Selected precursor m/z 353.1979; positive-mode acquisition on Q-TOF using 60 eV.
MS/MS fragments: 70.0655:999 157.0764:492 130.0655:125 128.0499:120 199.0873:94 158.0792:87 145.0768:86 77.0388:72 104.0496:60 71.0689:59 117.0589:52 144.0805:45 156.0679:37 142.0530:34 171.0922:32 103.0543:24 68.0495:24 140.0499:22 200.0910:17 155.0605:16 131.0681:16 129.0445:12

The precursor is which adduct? [M+H]+. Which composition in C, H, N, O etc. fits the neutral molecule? C20H24N4O2. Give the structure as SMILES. O=C(NC1CC1)C1CCCN1C(=O)CCc1cnn(-c2ccccc2)c1.
